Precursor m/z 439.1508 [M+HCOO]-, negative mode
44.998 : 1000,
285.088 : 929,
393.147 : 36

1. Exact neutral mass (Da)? 394.1529
2. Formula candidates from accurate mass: C22H22N2O5 (-0.7 ppm), C14H26N4O7S (+1.0 ppm), C11H24F2N4O9 (+3.7 ppm), C9H28Cl2N10OS (-4.9 ppm); 66 CHNOPSFCl formulas within 5 ppm
3. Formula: C22H22N2O5
4. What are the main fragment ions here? 393.147 C22H21N2O5-; 285.088 C15H13N2O4-; 44.998 CHO2-
5. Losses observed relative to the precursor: CH2O2 (formic acid from the adduct) to 393.147
6. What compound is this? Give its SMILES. O=C(NCC(=O)N1CCC2(CC1)OC(=O)c1ccccc12)OCc1ccccc1
7. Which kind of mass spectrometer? Orbitrap ID-X
8. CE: 15% (normalized)
